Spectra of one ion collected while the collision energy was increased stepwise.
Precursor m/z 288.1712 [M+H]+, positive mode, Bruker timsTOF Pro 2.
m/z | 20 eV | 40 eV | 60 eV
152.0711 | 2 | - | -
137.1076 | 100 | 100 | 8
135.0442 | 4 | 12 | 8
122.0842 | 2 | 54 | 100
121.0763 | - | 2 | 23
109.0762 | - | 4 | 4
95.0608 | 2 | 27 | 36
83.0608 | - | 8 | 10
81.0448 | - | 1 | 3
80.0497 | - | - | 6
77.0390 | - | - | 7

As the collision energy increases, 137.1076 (C8H13N2+) gives way to 122.0842 (C7H10N2+) as the dominant ion.
Label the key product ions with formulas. 137.1076 C8H13N2+; 135.0442 C8H7O2+; 122.0842 C7H10N2+; 121.0763 C7H9N2+; 95.0608 C5H7N2+. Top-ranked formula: C16H21N3O2. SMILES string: CC(C)(C)c1n[nH]cc1CNCc1cccc2c1OCO2.
